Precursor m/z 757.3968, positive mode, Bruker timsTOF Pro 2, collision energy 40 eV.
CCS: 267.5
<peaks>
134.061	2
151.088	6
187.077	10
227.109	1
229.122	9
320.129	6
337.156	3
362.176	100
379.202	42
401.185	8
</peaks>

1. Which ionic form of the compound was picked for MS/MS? [2M+H]+
2. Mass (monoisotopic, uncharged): 378.1943
3. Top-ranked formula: C23H26N2O3
4. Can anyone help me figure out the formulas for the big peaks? 379.202 C23H27N2O3+; 362.176 C23H24NO3+; 187.077 C12H11O2+
5. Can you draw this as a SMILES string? CC(C)c1ccc2c(c1)C1(CCO2)CC1C(=O)NCc1cccc(C(N)=O)c1
